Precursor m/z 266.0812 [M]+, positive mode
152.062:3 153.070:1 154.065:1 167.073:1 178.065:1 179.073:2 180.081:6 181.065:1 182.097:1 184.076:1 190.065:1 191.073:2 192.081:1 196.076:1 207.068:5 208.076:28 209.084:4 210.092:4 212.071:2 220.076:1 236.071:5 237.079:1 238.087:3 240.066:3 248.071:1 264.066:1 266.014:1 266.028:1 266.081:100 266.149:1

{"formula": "C16H12NO3+", "np_class": "Alkaloids > Tyrosine alkaloids", "groups": "phenol; benzene ring; pyridine", "smiles": "Oc1cc2c3c(c1)c1cc4c(cc1c[n+]3CC2)OCO4", "name": "Ungeremine", "instrument": "Orbitrap ID-X", "collision_energy": "stepped or merged NCE 20/60/75"}
